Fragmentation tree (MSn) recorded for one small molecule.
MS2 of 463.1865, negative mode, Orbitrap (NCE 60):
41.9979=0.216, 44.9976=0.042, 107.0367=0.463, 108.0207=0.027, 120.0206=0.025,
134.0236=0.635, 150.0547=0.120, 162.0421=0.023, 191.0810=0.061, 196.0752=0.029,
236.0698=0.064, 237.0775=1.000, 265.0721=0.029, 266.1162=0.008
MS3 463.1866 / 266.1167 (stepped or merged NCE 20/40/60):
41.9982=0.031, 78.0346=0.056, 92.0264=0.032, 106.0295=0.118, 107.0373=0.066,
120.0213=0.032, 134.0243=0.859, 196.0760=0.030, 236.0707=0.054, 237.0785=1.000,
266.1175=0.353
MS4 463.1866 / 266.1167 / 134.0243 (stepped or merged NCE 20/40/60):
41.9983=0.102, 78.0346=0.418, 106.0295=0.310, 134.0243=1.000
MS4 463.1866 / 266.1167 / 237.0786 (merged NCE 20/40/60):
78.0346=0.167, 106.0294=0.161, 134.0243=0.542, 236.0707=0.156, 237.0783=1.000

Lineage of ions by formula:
C26H27N2O6-, minus C9H11NO4 gives C17H16NO2-, minus C10H12 gives C7H4NO2-
C26H27N2O6-, minus C9H11NO4 gives C17H16NO2-, minus C2H5 gives C15H11NO2-
Determine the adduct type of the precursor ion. [M+HCOO]-. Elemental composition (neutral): C25H26N2O4. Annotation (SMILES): CCOc1ccc(NC(=O)C(Cc2ccccc2)NC(=O)c2ccc(OC)cc2)cc1.
